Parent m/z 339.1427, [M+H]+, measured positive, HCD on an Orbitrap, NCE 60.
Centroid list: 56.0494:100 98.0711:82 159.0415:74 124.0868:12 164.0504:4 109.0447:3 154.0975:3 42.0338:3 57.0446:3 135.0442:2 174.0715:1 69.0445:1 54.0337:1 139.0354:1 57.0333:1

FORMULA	C16H17F3N4O
SMILES	Cc1nc(C)n(C2CN(C(=O)Cc3ccccc3C(F)(F)F)C2)n1
